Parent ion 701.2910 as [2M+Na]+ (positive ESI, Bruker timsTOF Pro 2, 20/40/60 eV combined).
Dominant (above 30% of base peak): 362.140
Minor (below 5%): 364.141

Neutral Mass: 339.1504
Formula: C17H25NO4S
